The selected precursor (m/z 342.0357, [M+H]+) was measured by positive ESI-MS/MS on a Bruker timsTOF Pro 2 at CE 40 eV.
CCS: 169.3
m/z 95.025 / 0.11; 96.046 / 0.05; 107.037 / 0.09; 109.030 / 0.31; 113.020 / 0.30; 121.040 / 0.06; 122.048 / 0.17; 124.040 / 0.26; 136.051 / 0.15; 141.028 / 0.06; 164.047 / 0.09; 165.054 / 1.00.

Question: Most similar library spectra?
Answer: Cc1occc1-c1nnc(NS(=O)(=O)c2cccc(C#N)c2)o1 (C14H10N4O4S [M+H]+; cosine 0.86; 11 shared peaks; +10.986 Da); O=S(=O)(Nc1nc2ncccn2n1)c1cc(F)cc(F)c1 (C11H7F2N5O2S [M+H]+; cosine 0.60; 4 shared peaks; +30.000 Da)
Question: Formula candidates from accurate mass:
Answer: C13H9F2N3O4S (+0.7 ppm), C10H8ClN7O5 (+2.6 ppm), C8H10ClF2N7O2S (+3.2 ppm); 117 CHNOPSFCl formulas within 10 ppm
Question: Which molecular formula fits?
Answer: C13H9F2N3O4S
Question: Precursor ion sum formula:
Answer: C13H10F2N3O4S+
Question: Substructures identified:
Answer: sulfonamide, benzene ring, furan, aryl fluoride
Question: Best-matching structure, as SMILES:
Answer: c1(C)occc1-c1nnc(NS(=O)(=O)c2cc(F)ccc2F)o1
